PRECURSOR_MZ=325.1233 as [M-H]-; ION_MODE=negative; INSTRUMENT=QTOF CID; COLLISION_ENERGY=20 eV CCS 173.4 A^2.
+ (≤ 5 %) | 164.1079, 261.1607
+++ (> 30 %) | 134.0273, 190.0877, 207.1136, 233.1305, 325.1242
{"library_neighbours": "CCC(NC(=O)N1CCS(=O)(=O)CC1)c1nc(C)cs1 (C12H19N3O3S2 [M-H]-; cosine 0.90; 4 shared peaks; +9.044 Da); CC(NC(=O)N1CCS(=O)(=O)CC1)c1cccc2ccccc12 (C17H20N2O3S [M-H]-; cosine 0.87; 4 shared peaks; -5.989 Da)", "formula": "C15H22N2O4S", "fragments": "207.1136 C11H15N2O2-, 190.0877 C11H12NO2-, 134.0273 C4H8NO2S-", "groups": "sulfone, phenol, urea, benzene ring", "smiles": "CC(CCc1ccc(O)cc1)NC(=O)N1CCS(=O)(=O)CC1"}
